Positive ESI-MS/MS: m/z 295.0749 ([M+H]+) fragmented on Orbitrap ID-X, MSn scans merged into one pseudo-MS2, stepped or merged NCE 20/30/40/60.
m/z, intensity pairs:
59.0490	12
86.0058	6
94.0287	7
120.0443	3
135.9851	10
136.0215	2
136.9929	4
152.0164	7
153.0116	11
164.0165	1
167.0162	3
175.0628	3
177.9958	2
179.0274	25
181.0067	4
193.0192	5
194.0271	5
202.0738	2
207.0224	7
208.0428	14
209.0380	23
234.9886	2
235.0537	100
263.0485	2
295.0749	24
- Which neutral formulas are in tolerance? C13H14N2O4S (+0.7 ppm), C16H11ClN4 (+1.4 ppm), C9H17ClF2O6 (-1.9 ppm), C8H9F3N6O3 (-4.1 ppm), C15H16Cl2N2 (-4.9 ppm); 30 CHNOPSFCl formulas within 5 ppm
- MolecularFormula: C13H14N2O4S
- Determine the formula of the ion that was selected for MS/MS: C13H15N2O4S+
- Structure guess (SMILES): COC(C)C(=O)Nc1nc2cc3c(cc2s1)OCCO3
